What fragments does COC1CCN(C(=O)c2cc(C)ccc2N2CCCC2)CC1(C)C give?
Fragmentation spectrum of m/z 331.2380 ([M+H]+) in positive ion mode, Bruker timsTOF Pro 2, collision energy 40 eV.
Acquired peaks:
128.0627  3 "C10H8+"; 143.0860  4 "C11H11+"; 153.0699  2; 154.0660  5 "C11H8N+"; 155.0733  19 "C11H9N+"; 170.0969  61 "C12H12N+"; 188.1077  100 "C12H14NO+"
